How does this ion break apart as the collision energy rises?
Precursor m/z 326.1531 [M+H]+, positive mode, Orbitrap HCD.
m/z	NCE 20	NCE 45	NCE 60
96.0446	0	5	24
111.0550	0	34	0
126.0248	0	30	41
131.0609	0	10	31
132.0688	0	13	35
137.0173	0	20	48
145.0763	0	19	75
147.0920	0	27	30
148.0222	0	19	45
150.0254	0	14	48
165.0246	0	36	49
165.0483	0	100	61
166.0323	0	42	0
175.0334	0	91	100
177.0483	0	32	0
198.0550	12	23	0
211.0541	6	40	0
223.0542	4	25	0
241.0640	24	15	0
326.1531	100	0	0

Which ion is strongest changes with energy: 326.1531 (C15H24N3O3S+) at the low end, 175.0334 (C9H7N2S+) at the high end.
Q: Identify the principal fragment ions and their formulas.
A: 241.0640 C10H13N2O3S+; 223.0542 C10H11N2O2S+; 211.0541 C9H11N2O2S+; 177.0483 C9H9N2S+; 175.0334 C9H7N2S+; 165.0483 C8H9N2S+; 150.0254 C7H6N2S+; 147.0920 C9H11N2+
Q: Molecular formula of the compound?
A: C15H23N3O3S
Q: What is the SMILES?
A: O=S(=O)(c1cccnc1N1CCC(CO)C1)N1CCCCC1
